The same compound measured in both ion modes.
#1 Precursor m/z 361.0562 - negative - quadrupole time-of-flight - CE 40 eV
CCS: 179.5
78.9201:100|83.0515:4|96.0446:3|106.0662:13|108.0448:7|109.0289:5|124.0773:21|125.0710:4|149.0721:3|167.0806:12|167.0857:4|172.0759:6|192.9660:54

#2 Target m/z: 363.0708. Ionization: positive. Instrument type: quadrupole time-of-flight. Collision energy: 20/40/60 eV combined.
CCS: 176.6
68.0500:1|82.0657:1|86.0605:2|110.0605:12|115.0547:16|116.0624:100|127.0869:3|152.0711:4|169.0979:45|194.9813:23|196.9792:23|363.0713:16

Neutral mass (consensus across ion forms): 362.0635 from 361.0562 as [M-H]-; 362.0635 from 363.0708 as [M+H]+
FORMULA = C17H19BrN2O2
FRAGMENTS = from the [M+H]+ precursor, 194.9813 C9H8Br+, 169.0979 C8H13N2O2+, 116.0624 C9H8+, 115.0547 C9H7+, 110.0605 C6H8NO+
SMILES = Cc1noc(C)c1CCC(=O)NC1CCc2c(Br)cccc21
